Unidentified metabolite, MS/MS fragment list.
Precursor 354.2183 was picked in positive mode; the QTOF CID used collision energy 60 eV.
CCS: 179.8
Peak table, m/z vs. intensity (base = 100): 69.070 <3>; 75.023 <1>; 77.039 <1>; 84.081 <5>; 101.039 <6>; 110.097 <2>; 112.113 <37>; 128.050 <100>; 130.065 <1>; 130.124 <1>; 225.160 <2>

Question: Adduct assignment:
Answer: [M+H]+
Question: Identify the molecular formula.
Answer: C21H27N3O2
Question: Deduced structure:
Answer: O=C(c1nccc2ccccc12)N1CCC(OCCN2CCCCC2)C1
